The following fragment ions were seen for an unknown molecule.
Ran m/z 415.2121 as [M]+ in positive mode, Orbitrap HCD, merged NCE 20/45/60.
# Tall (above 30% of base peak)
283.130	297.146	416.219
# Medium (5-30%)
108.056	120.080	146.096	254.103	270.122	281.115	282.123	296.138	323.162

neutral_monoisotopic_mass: 415.2121
Annotated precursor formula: C23H25N7O+
Product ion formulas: 323.162 C17H19N6O+; 297.146 C15H17N6O+; 296.138 C15H16N6O+; 283.130 C14H15N6O+; 282.123 C14H14N6O+; 254.103 C13H12N5O+; 146.096 C10H12N+; 120.080 C8H10N+
Assignment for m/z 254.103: C13H12N5O+
What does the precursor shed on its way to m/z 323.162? C6H6N
Neutral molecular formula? C23H25N7O
Unsaturation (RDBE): 15
Structural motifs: methoxy; aniline nitrogen; benzene ring; piperazine; pyrazole; pyrimidine
Propose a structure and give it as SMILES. c1ccccc1N1CCN(c2nc(Nc3ccc(OC)cc3)nc3c2cnn3C)CC1
